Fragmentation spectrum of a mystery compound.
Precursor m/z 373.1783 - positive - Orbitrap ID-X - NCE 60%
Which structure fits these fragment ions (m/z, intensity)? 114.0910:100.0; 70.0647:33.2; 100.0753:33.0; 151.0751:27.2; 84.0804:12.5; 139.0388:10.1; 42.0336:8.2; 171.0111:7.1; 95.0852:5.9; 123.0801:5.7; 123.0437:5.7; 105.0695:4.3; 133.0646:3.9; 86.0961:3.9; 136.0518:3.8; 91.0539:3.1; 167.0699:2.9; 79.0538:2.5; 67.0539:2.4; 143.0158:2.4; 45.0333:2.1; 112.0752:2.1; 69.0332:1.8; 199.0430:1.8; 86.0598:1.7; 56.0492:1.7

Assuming [M+H]+, what neutral mass results? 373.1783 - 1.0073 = 372.1710 Da.
Mass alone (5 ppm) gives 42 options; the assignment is C17H28N2O5S, error -2.3 ppm, RDBE 5.
Major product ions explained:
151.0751 C9H11O2+, loss of C8H18N2O3S
114.0910 C6H12NO+, loss of C11H17NO4S
100.0753 C5H10NO+, loss of C12H19NO4S; methylene-morpholinium
84.0804 C5H10N+, loss of C12H19NO5S
70.0647 C4H8N+, loss of C13H21NO5S
Cleaved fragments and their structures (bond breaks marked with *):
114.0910 *CCN1CCOCC1
100.0753 *CN1CCOCC1
Output: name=2,5-diethoxy-4-methyl-N-[2-(4-morpholinyl)ethyl]benzenesulfonamide; formula=C17H28N2O5S; smiles=CCOc1cc(S(=O)(=O)NCCN2CCOCC2)c(OCC)cc1C
